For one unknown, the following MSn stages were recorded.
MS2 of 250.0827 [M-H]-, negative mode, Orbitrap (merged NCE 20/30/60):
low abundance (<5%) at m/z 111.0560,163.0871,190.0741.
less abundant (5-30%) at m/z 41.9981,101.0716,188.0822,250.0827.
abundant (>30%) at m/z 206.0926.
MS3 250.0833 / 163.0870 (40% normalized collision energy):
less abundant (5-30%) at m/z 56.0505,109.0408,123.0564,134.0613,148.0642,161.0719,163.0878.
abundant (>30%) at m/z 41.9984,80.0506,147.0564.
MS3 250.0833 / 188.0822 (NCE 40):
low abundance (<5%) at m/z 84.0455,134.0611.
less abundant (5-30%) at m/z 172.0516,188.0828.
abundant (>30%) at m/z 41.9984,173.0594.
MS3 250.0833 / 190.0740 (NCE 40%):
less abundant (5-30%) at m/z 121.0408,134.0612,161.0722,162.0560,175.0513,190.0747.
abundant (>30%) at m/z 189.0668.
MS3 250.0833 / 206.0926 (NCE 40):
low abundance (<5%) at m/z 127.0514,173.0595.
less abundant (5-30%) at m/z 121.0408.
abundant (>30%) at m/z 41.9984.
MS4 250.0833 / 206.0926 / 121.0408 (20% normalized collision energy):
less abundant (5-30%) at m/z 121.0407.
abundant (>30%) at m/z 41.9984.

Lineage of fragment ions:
C11H12N3O4-, minus C2HNO3 gives C9H11N2O-
C11H12N3O4-, minus CH2O3 gives C10H10N3O-
C11H12N3O4-, minus CH2NO2 gives C10H10N2O2-
C11H12N3O4-, minus CO2 gives C10H12N3O2-, minus C4H7NO gives C6H5N2O-
1. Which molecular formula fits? C11H13N3O4
2. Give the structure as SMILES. C(C)(C)(NC(=O)c1ccc(C(=O)O)cn1)C(N)=O
